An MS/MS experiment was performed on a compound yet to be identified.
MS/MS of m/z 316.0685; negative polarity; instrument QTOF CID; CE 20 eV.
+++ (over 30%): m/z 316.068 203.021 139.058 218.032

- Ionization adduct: [M-H]-
- Anyone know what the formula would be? C13H19NO4S2
- Substructures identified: carboxylic acid, sulfonamide, thiophene
- 2D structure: CC(C)(C)c1ccc(S(=O)(=O)NC(CC=C)C(=O)O)s1
